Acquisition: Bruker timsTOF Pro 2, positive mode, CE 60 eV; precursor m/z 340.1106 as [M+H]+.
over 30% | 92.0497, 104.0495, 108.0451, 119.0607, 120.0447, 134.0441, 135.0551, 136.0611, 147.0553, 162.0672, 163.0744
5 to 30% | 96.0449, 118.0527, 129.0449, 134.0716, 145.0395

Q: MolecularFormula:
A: C15H15F2N3O4
Q: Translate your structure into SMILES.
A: C1CC1c1nc(COc2ccc(NC(=O)C(F)(F)CO)cc2)no1
